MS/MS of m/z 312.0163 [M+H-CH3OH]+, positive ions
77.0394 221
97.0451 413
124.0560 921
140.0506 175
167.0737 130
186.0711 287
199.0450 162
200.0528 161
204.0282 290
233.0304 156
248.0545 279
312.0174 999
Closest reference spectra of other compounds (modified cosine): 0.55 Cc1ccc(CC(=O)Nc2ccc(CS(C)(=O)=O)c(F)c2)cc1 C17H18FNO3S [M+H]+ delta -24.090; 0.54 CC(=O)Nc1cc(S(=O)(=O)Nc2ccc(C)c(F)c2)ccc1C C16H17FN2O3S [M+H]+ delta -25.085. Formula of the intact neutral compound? C14H14FNO4S2. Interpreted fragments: 124.0560 C7H7FN+, 97.0451 C6H6F+. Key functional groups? ester; methoxy; aniline nitrogen; sulfonamide; benzene ring; thiophene; aryl fluoride. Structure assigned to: methyl 3-[(2-fluoro-4-methylphenyl)sulfamoyl]-4-methylthiophene-2-carboxylate. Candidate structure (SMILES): COC(=O)c1scc(C)c1S(=O)(=O)Nc1ccc(C)cc1F. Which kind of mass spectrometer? Bruker timsTOF Pro 2. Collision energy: 20/40/60 eV combined. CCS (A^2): 165.0.
